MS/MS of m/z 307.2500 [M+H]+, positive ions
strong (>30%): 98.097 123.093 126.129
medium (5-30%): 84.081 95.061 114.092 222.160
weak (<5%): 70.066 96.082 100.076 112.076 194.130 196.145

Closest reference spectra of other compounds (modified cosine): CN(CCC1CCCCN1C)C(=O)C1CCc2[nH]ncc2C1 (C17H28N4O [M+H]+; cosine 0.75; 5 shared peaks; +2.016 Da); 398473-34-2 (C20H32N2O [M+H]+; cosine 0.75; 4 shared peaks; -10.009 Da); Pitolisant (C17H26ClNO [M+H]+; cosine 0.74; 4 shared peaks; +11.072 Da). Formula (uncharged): C17H30N4O. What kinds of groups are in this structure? tertiary amine, piperidine, morpholine, pyrazole. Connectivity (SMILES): Cn1cc(C2(C)CN(CCCN3CCCCC3)CCO2)cn1. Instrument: Bruker timsTOF Pro 2. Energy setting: 40 eV. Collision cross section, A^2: 167.6.
